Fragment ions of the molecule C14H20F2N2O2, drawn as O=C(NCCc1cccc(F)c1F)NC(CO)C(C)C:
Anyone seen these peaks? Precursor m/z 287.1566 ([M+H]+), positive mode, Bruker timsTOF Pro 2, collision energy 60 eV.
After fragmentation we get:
Intense (over 30%): [141.0523, 101.0392]
Moderate (5 to 30%): [139.0363, 129.0459, 121.0451, 115.0358, 95.0291, 91.0551, 75.0233, 71.0736, 69.0704]
Faint (up to 5%): [119.0314, 86.0970, 70.0647]
